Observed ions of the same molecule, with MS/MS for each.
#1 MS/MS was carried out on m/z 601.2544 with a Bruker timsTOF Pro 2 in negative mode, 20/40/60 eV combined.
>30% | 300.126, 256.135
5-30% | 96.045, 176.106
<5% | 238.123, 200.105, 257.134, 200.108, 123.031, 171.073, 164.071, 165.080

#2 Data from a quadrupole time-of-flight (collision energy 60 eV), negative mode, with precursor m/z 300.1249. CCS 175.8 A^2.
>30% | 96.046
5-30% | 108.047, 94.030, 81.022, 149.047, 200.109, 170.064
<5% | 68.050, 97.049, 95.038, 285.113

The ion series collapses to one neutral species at 301.1308 from 601.2544 as [2M-H]-; 301.1322 from 300.1249 as [M-H]-.
FORMULA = C17H19NO4
FRAGMENTS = from the [2M-H]- precursor, 300.126 C17H18NO4-, 256.135 C16H18NO2-, 238.123 C16H16NO-, 176.106 C11H14NO-, 96.045 C5H6NO-
SMILES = CC(C)(Cc1ccccc1)C(=O)NCc1ccc(C(=O)O)o1
